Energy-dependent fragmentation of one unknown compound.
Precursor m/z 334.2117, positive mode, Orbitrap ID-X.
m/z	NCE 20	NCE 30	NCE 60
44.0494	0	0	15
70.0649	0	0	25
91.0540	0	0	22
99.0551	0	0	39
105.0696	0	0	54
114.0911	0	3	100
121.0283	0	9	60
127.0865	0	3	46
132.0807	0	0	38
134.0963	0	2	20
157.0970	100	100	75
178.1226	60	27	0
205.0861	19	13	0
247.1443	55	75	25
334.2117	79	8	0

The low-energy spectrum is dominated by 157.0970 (C7H13N2O2+), the high-energy spectrum by 114.0911 (C6H12NO+).
Which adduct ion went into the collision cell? [M+H]+
What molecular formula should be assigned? C18H27N3O3
Output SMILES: O=C(NCCN1CCOCC1)N1CCCOC(c2ccccc2)C1
